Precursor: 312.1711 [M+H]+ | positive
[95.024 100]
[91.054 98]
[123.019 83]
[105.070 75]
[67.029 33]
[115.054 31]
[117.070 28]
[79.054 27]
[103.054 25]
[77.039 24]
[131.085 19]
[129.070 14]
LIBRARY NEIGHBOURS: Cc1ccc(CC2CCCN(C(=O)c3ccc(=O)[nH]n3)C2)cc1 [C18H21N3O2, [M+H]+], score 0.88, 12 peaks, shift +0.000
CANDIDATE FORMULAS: C18H21N3O2 (+1.4 ppm), C12H27Cl2N5 (-1.7 ppm), C15H25N3O2S (-9.4 ppm); 25 CHNOPSFCl formulas within 10 ppm
FORMULA: C18H21N3O2
FRAGMENTS: 123.019 C5H3N2O2+; 105.070 C8H9+; 95.024 C4H3N2O+; 91.054 C7H7+; 67.029 C3H3N2+
RDBE: 10
NAME: 6-(4-methyl-4-phenylazepane-1-carbonyl)-2,3-dihydropyridazin-3-one
SMILES: CC1(c2ccccc2)CCCN(C(=O)c2ccc(=O)[nH]n2)CC1
INSTRUMENT: Bruker timsTOF Pro 2
COLLISION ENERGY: 60 eV
CCS: 169.0
